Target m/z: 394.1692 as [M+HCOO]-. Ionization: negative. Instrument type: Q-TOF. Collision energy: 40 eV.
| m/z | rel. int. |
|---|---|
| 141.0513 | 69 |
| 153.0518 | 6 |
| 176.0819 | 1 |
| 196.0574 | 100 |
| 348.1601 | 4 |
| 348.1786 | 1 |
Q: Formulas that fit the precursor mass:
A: C17H21F2N5O (-1.2 ppm), C15H26F2N3O2P (-5.9 ppm), C14H25ClFN5O2 (+8.4 ppm); 41 CHNOPSFCl formulas within 10 ppm
Q: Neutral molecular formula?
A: C17H21F2N5O
Q: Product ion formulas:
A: 196.0574 C10H8F2NO-; 153.0518 C9H7F2-; 141.0513 C8H7F2-
Q: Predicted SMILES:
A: CC(CNC(=O)N1CCCC1c1nncn1C)c1ccc(F)c(F)c1
